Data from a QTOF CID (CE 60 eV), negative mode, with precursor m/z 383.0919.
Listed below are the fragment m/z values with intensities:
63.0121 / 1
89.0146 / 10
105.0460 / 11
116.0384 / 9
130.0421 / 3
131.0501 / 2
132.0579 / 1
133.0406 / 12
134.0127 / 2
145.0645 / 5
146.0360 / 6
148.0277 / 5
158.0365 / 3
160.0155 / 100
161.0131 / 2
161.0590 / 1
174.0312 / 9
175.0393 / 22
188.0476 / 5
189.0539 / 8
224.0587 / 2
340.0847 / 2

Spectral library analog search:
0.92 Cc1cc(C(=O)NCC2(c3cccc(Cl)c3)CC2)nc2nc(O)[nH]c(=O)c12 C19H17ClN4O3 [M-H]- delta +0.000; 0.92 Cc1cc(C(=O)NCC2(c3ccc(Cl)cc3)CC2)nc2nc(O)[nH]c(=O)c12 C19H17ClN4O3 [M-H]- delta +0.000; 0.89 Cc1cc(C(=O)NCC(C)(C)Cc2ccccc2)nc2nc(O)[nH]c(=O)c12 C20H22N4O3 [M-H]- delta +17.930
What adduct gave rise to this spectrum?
[M-H]-
Candidate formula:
C19H17ClN4O3
Enter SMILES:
Cc1cc(C(=O)NCC2(c3ccccc3Cl)CC2)nc2nc(O)[nH]c(=O)c12
